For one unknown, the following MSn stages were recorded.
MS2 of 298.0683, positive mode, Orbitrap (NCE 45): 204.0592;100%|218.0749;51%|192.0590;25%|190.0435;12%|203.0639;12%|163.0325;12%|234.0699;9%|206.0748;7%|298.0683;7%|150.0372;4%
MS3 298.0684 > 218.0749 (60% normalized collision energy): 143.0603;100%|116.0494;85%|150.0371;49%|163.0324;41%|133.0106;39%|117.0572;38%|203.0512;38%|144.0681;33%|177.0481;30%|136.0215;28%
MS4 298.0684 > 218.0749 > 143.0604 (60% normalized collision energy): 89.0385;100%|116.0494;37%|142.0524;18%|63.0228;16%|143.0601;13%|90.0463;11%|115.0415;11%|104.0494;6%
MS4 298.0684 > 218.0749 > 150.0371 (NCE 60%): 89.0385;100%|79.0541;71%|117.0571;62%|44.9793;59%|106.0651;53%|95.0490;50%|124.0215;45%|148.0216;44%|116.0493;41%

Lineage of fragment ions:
C12H16N3O2S2+ -(CH4O2S)-> C11H12N3S+
adduct	[M+H]+
formula	C12H15N3O2S2
smiles	Cc1nc(N2CC(S(C)(=O)=O)C2)c2c(C)csc2n1
